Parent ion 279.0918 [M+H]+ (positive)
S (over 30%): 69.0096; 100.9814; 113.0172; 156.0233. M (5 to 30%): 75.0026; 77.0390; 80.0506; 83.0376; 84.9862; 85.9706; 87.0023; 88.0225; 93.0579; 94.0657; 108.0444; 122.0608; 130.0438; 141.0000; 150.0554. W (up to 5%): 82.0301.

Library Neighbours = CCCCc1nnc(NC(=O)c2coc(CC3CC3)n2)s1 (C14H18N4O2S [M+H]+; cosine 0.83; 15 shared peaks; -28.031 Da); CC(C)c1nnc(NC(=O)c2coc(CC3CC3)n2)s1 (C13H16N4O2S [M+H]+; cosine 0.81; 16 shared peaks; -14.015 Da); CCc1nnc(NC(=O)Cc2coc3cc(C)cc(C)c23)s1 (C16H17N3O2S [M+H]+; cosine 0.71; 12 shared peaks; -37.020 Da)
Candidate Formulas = C10H8F2N8 (+1.9 ppm), C6H13F3N4O5 (+2.6 ppm), C12H14N4O2S (+2.8 ppm), C9H12F6N2O (-3.1 ppm), C6H17Cl2FN6O (+7.3 ppm); 35 CHNOPSFCl formulas within 10 ppm
Formula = C12H14N4O2S
Precursor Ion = C12H15N4O2S+
Name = 2-(cyclopropylmethyl)-N-(5-ethyl-1,3,4-thiadiazol-2-yl)-1,3-oxazole-4-carboxamide
Smiles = CCc1nnc(NC(=O)c2coc(CC3CC3)n2)s1
Instrument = Bruker timsTOF Pro 2
Collision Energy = 60 eV
Ccs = 166.4
